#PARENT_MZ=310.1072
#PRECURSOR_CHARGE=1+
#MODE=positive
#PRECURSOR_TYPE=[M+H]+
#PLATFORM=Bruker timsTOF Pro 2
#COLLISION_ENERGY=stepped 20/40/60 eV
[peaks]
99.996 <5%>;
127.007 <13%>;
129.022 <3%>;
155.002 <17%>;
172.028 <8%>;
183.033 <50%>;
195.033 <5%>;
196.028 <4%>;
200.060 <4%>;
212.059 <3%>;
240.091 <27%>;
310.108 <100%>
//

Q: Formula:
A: C13H16ClN5O2
Q: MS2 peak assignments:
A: 240.091 C11H15ClN3O+; 200.060 C8H11ClN3O+; 196.028 C8H7ClN3O+; 195.033 C9H8ClN2O+; 183.033 C8H8ClN2O+; 172.028 C6H7ClN3O+; 155.002 C6H4ClN2O+; 127.007 C5H4ClN2+
Q: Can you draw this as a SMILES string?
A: CCNc1ncc(C(=O)NC(C)(C)c2ncon2)cc1Cl
